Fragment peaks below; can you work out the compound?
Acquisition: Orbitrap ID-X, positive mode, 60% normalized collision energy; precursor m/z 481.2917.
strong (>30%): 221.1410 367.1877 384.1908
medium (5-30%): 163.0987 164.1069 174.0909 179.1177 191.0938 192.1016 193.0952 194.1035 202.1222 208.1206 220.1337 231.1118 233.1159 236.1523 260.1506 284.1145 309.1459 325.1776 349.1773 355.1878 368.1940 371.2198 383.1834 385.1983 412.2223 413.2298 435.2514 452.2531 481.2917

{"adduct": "[M+H]+", "neutral_mass": "480.2849", "formula": "C26H36N6O3", "class": "Phenylpiperidines", "name": "Mps1-IN-2", "smiles": "CCOc1cc(N2CCC(O)CC2)ccc1Nc1ncc2c(n1)N(C1CCCC1)CCC(=O)N2C"}
